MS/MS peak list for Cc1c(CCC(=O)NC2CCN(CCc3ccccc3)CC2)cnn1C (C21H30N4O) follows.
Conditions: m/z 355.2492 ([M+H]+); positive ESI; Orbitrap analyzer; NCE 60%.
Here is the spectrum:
**> 30 %** 105.070 [C8H9+], 109.076 [C6H9N2+]
**5–30 %** 188.143 [C13H18N+]
**≤ 5 %** 79.054 [C6H7+], 103.054 [C8H7+], 151.086 [C8H11N2O+], 84.080 [C5H10N+], 146.096 [C10H12N+]
